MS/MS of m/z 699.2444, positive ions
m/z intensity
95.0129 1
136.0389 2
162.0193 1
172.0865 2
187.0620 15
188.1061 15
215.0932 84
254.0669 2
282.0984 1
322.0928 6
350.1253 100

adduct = [2M+H]+
neutral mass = 349.1175
formula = C18H15N5O3
fragments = 350.1253 C18H16N5O3+, 322.0928 C16H12N5O3+, 215.0932 C11H11N4O+, 187.0620 C9H7N4O+
groups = amide; benzene ring; furan
smiles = CCn1cnnc1-c1cccc(NC(=O)c2cc(-c3ccco3)on2)c1
instrument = Bruker timsTOF Pro 2
collision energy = 60 eV
ccs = 263.1
